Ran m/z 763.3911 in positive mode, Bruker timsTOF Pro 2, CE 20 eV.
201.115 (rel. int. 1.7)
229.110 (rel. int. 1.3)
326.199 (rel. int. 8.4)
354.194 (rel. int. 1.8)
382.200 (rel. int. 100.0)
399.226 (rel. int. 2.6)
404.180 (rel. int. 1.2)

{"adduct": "[2M+H]+", "formula": "C19H23N7O2", "smiles": "Cc1ccc(-c2nnn(Cc3nc(CC(=O)NC4CCCCC4)no3)n2)cc1"}
